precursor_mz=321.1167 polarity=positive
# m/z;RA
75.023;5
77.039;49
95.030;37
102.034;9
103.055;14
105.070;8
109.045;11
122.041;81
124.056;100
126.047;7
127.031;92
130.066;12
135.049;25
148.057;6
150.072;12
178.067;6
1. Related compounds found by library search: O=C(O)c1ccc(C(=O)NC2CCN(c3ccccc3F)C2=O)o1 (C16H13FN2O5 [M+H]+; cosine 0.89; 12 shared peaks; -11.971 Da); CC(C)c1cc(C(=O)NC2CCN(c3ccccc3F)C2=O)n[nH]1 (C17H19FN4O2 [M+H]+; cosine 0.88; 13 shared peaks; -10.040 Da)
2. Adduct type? [M+H]+
3. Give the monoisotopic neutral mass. 320.1085
4. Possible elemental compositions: C15H14F2N4O2 (+2.9 ppm), C8H22FN4O4PS (+3.4 ppm), C10H15ClF2N8 (+5.6 ppm); 60 CHNOPSFCl formulas within 10 ppm
5. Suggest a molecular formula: C15H14F2N4O2
6. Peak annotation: 150.072 C9H9FN+, 109.045 C7H6F+, 103.055 C8H7+, 95.030 C6H4F+, 77.039 C6H5+
7. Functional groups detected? amide; lactam; benzene ring; pyrazole; aryl fluoride
8. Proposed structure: C1(=O)C(NC(=O)c2n[nH]c(C)c2F)CCN1c1ccccc1F
9. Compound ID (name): 4-fluoro-N-[1-(2-fluorophenyl)-2-oxopyrrolidin-3-yl]-5-methyl-1H-pyrazole-3-carboxamide
10. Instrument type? Bruker timsTOF Pro 2
11. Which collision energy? 60 eV
12. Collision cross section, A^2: 171.3
